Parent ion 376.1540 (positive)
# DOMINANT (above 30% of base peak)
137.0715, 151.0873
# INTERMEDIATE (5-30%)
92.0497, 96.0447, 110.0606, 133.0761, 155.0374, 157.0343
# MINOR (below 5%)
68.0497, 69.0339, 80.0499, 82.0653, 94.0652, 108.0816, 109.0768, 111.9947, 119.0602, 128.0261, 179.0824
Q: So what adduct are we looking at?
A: [M+H]+
Q: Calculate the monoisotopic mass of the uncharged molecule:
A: 375.1462
Q: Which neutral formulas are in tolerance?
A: C18H22ClN5O2 (+1.4 ppm), C15H28ClF2NO3S (+5.5 ppm), C14H26N5O3PS (-7.1 ppm); 89 CHNOPSFCl formulas within 10 ppm
Q: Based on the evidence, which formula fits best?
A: C18H22ClN5O2
Q: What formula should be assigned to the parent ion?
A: C18H23ClN5O2+
Q: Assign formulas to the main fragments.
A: 155.0374 C7H8ClN2+, 151.0873 C8H11N2O+, 137.0715 C7H9N2O+, 110.0606 C6H8NO+, 96.0447 C5H6NO+
Q: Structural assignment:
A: Cc1nc(C)c(CCC(=O)N2CCN(c3ncccc3Cl)CC2)c(=O)[nH]1
Q: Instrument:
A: Bruker timsTOF Pro 2
Q: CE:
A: 60 eV
Q: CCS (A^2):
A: 193.2
